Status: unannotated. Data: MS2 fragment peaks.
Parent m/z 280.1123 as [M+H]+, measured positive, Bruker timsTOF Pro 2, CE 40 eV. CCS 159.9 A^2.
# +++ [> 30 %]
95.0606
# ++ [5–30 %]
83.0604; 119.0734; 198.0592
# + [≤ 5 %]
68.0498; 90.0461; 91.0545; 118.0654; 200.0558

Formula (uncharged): C13H17N3O2S
What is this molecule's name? 3-methanesulfonyl-4-methyl-N-[(1-methyl-1H-pyrazol-5-yl)methyl]aniline
Give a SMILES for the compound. Cc1ccc(NCc2ccnn2C)cc1S(C)(=O)=O
